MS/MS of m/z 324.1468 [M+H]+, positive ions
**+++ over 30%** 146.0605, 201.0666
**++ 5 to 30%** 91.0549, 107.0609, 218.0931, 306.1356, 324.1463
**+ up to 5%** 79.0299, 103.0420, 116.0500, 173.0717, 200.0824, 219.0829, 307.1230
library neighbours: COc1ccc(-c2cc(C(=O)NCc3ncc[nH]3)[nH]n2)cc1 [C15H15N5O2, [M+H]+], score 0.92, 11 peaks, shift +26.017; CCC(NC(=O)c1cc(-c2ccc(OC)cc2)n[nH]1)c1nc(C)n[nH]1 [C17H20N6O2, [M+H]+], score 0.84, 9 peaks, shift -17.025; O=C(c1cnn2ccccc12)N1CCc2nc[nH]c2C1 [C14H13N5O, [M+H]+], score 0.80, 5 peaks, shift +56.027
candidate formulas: C13H25NO6S (-2.3 ppm), C11H22ClF4N3O (+2.4 ppm), C17H17N5O2 (+4.0 ppm); 33 CHNOPSFCl formulas within 10 ppm
formula: C17H17N5O2
precursor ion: C17H18N5O2+
rdbe: 12
smiles: n1[nH]c(C(=O)NC(C)c2cnccn2)cc1-c1ccc(OC)cc1
instrument: Bruker timsTOF Pro 2
collision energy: 20/40/60 eV combined
